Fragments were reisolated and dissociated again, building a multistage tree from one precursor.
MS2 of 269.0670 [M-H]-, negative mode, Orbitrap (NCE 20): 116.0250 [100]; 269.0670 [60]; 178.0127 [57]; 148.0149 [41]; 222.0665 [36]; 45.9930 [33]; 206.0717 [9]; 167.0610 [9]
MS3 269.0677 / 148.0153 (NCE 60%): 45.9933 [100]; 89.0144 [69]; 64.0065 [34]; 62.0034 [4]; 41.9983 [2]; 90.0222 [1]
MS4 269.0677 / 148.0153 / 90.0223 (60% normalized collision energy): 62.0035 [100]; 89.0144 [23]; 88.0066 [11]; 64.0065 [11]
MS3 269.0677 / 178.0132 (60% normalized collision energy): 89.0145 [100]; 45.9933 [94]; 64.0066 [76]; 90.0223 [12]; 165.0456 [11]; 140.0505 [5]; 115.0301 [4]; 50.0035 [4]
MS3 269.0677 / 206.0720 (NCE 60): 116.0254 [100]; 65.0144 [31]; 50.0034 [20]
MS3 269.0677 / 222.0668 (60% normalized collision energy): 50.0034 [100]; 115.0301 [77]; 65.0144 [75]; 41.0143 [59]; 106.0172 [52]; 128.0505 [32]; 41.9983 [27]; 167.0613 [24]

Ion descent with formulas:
C13H9N4O3-, minus C7H7NO gives C6H2N3O2-, minus CNO2 gives C5H2N2-
C13H9N4O3-, minus C7H7 gives C6H2N4O3-
C13H9N4O3-, minus HNO3 gives C13H8N3-
C13H9N4O3-, minus HNO2 gives C13H8N3O-
- Which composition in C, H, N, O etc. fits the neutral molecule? C13H10N4O3
- Molecule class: Benzoxadiazoles
- Translate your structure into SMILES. O=[N+]([O-])c1ccc(NCc2ccccc2)c2nonc12
